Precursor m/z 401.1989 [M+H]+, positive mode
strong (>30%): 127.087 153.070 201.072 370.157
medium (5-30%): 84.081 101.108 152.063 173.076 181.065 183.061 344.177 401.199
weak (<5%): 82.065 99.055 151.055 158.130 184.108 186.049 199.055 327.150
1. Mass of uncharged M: 400.1911
2. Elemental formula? C21H25FN4O3
3. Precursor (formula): C21H26FN4O3+
4. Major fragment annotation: 370.157 C20H21FN3O3+, 201.072 C13H10FO+, 153.070 C12H9+, 127.087 C6H11N2O+, 84.081 C5H10N+
5. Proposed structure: CNC(=O)NC1CCN(C(=O)NCc2ccccc2Oc2cccc(F)c2)CC1
6. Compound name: N-{[2-(3-fluorophenoxy)phenyl]methyl}-4-[(methylcarbamoyl)amino]piperidine-1-carboxamide
7. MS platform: Bruker timsTOF Pro 2
8. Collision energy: stepped 20/40/60 eV
9. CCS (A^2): 190.0
